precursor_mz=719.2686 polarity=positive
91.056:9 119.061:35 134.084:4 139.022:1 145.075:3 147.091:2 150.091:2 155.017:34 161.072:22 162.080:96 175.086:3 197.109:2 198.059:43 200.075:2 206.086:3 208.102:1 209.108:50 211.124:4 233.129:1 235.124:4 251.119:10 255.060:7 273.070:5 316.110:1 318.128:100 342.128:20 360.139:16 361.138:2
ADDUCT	[2M+H]+
FORMULA	C18H21N3O3S
PRECURSOR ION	C36H43N6O6S2+
SMILES	S(=O)(=O)(c1cccc(CN2CCC(=O)Nc3ccccc32)c1)N(C)C
INSTRUMENT	Bruker timsTOF Pro 2
COLLISION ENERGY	60 eV
CCS	249.5
